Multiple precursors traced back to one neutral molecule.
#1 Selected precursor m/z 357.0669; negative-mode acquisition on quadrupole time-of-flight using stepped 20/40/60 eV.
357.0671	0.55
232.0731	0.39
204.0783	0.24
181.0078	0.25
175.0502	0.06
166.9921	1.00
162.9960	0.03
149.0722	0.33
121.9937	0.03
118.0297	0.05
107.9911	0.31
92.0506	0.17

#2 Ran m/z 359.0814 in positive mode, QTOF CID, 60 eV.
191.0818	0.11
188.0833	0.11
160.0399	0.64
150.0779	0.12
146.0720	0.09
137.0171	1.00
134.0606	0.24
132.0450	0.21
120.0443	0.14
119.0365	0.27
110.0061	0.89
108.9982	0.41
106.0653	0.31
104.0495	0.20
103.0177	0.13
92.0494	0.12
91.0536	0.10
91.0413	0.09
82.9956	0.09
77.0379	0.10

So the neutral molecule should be 358.0742 from 357.0669 as [M-H]-, 358.0741 from 359.0814 as [M+H]+.
Question: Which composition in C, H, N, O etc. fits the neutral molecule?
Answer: C16H14N4O4S
Question: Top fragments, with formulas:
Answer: from the [M-H]- precursor, 204.0783 C10H10N3O2-, 181.0078 C7H5N2O2S-, 166.9921 C6H3N2O2S-, 149.0722 C8H9N2O-, 92.0506 C6H6N-
Question: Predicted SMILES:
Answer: CNC(=O)c1ccc(NC(=O)Cn2c(-c3cccs3)noc2=O)cc1
